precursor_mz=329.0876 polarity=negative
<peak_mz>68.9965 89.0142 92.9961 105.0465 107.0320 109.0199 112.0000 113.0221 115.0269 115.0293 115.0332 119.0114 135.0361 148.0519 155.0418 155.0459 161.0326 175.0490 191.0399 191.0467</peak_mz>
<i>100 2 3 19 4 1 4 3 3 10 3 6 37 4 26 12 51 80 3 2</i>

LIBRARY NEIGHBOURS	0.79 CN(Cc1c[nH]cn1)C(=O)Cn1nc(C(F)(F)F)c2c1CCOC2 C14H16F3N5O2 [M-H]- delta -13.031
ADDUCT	[M-H]-
CANDIDATE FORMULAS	C10H14F4N4O4 (-0.7 ppm), C13H13F3N4O3 (+2.7 ppm), C13H16F2N4O2S (-4.0 ppm), C18H18O4S (+7.0 ppm), C8H11F5N8O (-8.2 ppm); 73 CHNOPSFCl formulas within 10 ppm
FORMULA	C13H13F3N4O3
PRECURSOR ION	C13H12F3N4O3-
FRAGMENTS	175.0490 C7H6F3N2-, 161.0326 C6H4F3N2-, 155.0418 C7H5F2N2-, 115.0293 C7H3N2-, 68.9965 CF3-
GROUPS	amide; pyrazole; trifluoromethyl
NAME	N-[(1,3-oxazol-4-yl)methyl]-2-[3-(trifluoromethyl)-1H,4H,6H,7H-pyrano[4,3-c]pyrazol-1-yl]acetamide
SMILES	c1ocnc1CNC(=O)Cn1nc(C(F)(F)F)c2c1CCOC2
INSTRUMENT	Bruker timsTOF Pro 2
COLLISION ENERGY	60 eV
CCS	170.1
